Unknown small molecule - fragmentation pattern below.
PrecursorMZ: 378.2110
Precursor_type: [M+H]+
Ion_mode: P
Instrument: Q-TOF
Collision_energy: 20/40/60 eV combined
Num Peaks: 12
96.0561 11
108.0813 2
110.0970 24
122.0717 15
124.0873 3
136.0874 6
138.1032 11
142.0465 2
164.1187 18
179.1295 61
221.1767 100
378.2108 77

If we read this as [M+H]+, the neutral should be 378.2110 - 1.0073 = 377.2037 Da.
formula_candidates=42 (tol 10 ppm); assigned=C19H25F2N5O; error=+2.7 ppm; rdbe=9
Fragment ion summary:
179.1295 C9H15N4+, loss of C10H11F2NO
164.1187 C9H14N3+, loss of C10H12F2N2O
136.0874 C7H10N3+, loss of C12H16F2N2O
124.0873 C6H10N3+, loss of C13H16F2N2O
122.0717 C6H8N3+, loss of C13H18F2N2O
110.0970 C7H12N+, loss of C12H14F2N4O
96.0561 C4H6N3+, loss of C15H20F2N2O
Fragment-to-structure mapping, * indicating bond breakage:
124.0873 *C(*)c1nncn1C(C)C
122.0717 *C(*)c1nncn1C(C)C
110.0970 *C1CCCN(C(*)C)C1
Candidate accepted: CC(C(=O)Nc1cc(F)ccc1F)N1CCCC(c2nncn2C(C)C)C1, C19H25F2N5O.
